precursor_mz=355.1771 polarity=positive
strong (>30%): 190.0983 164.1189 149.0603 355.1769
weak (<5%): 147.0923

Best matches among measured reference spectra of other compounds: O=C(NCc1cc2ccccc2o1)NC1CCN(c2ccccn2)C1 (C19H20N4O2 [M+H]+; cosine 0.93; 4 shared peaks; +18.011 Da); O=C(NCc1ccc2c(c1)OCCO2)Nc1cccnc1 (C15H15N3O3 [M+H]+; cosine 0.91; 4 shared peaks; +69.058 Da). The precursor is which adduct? [M+H]+. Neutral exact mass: 354.1692. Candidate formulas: C18H30Cl2F2 (+1.6 ppm), C19H22N4O3 (+1.8 ppm), C13H24F2N4O5 (-4.7 ppm), C16H28F2O4S (+6.2 ppm), C24H22N2O (-9.6 ppm); 53 CHNOPSFCl formulas within 10 ppm. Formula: C19H22N4O3. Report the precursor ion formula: C19H23N4O3+. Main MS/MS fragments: 190.0983 C10H12N3O+, 164.1189 C9H14N3+, 149.0603 C9H9O2+. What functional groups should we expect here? urea; benzene ring; pyridine; pyrrolidine. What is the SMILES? c1cccnc1N1CCC(NC(=O)NCc2ccc3c(c2)OCCO3)C1. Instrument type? Bruker timsTOF Pro 2. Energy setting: 20 eV. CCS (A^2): 180.6.
